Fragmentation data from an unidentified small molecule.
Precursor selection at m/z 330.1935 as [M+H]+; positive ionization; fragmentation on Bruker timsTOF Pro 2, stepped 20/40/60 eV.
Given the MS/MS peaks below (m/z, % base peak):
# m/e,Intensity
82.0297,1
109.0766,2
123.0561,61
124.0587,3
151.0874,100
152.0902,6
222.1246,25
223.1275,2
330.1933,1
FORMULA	C17H23N5O2
GROUPS	amide; pyridine; pyrazole
SMILES	CCn1nc(C)c(C(=O)N(C)CC(=O)Nc2cc(C)ccn2)c1C
